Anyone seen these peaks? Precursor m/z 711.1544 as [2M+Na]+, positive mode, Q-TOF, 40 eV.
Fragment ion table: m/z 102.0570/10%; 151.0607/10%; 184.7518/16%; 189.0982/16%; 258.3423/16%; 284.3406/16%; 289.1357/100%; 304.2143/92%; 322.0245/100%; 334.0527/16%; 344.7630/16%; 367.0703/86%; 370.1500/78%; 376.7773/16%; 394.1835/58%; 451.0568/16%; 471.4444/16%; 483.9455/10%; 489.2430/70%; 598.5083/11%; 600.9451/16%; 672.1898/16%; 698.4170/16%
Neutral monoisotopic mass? 344.0831
Deduce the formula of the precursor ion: C34H32N4NaO8S2+
Elemental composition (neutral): C17H16N2O4S
rdbe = 11
Detected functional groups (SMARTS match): sulfone, methoxy, benzene ring
What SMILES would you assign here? CCS(=O)(=O)c1ccc(-c2nc(-c3ccccc3OC)no2)cc1
